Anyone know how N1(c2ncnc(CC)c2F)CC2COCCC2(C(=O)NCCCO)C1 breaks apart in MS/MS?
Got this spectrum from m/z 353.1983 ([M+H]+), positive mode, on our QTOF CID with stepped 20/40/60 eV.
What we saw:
INTENSE (> 30 %) at m/z 353.201.
MODERATE (5–30 %) at m/z 154.078,206.110,250.136.
FAINT (≤ 5 %) at m/z 127.062,142.078,180.095,192.094,218.110,220.126.
Collision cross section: 185.4
